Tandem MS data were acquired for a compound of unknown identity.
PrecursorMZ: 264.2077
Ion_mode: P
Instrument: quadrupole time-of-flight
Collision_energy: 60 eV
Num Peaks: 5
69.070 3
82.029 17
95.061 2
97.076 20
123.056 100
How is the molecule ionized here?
[M+H]+
What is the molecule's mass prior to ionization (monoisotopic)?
263.1998
Which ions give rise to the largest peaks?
123.056 C6H7N2O+; 97.076 C5H9N2+; 82.029 C4H4NO+
The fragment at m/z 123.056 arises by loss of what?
C9H19N
Molecular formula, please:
C15H25N3O
Count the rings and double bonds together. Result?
5
Give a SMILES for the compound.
CCC(NC(=O)c1cnn(C)c1C)C1CCCCC1
Common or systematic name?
N-(1-cyclohexylpropyl)-1,5-dimethyl-1H-pyrazole-4-carboxamide
